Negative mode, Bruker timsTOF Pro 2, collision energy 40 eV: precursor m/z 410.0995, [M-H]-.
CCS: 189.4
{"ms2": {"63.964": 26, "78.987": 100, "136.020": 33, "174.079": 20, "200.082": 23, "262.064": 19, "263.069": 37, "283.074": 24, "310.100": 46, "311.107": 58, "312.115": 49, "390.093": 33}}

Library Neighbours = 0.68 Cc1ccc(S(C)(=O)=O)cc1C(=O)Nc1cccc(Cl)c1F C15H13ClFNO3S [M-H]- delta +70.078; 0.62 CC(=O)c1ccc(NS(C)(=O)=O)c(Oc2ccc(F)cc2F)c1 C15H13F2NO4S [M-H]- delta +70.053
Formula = C18H19F2N3O4S
Fragments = 390.093 C18H17FN3O4S-; 312.115 C17H15FN3O2-; 200.082 C11H10N3O-; 136.020 C7H3FNO-; 78.987 CH3O2S-; 63.964 O2S-
Name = N-(2,6-difluorophenyl)-2-[N-ethyl-1-(3-methanesulfonamidophenyl)formamido]acetamide
Smiles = CCN(CC(=O)Nc1c(F)cccc1F)C(=O)c1cccc(NS(C)(=O)=O)c1
